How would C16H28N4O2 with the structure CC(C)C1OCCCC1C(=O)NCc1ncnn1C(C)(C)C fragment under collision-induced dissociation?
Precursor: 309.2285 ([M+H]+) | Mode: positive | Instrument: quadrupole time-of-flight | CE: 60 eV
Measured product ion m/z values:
67.055 (5)
70.041 (13)
71.050 (7)
77.040 (3)
79.055 (6)
81.071 (20)
82.041 (100)
91.055 (4)
99.067 (42)
107.086 (5)
109.102 (23)
127.113 (3)
CCS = 176.2
